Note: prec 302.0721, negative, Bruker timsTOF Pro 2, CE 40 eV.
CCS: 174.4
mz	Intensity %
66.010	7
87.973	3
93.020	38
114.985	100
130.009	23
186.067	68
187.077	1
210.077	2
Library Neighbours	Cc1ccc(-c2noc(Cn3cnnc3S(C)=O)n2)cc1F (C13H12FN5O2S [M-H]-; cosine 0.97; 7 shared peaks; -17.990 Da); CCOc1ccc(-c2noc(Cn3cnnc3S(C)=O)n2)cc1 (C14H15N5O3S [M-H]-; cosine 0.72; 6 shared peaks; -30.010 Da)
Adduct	[M-H]-
Candidate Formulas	C13H13N5O2S (+1.3 ppm), C10H20ClFNO4P (-2.9 ppm), C12H18ClN3O2S (-4.8 ppm), C12H18Cl2F3N (+8.4 ppm), C7H13ClF3N7O (-9.4 ppm); 48 CHNOPSFCl formulas within 10 ppm
Formula	C13H13N5O2S
Smiles	Cc1cccc(-c2noc(Cn3cnnc3S(C)=O)n2)c1
